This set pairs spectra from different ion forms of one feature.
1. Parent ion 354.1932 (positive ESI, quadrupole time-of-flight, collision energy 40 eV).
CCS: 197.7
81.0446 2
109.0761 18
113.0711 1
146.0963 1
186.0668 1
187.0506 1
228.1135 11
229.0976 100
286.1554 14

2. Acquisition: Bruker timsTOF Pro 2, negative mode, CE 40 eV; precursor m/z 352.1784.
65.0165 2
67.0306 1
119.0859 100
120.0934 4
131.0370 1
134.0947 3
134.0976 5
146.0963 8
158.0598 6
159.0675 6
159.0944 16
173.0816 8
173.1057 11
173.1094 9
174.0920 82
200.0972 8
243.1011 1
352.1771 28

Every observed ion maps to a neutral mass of 353.1859 from 354.1932 as [M+H]+, 353.1857 from 352.1784 as [M-H]-.
1. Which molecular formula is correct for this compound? C19H23N5O2
2. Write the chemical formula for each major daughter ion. from the [M+H]+ precursor, 286.1554 C16H20N3O2+, 229.0976 C13H13N2O2+, 228.1135 C13H14N3O+, 109.0761 C6H9N2+
3. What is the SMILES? CC(C)c1cccc(-n2cc(O)c(C(=O)NCCCn3cccn3)n2)c1
